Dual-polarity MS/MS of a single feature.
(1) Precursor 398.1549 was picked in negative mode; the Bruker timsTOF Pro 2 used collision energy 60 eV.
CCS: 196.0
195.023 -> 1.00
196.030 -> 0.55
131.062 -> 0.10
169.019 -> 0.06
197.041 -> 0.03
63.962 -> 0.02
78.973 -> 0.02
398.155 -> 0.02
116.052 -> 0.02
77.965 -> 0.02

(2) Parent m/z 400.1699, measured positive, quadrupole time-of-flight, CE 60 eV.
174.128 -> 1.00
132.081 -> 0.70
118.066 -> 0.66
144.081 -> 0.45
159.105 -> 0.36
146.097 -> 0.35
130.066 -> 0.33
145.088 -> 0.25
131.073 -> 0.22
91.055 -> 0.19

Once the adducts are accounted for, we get 399.1622 from 398.1549 as [M-H]-; 399.1626 from 400.1699 as [M+H]+.
Formula:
C21H25N3O3S
Major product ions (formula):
from the [M-H]- precursor, 196.030 C8H8N2O2S-; 195.023 C8H7N2O2S-; 169.019 C7H7NO2S-; 131.062 C8H7N2-
Tentative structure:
NS(=O)(=O)c1ccc2c(c1)CCN2C(=O)CN1CCCCCc2ccccc21
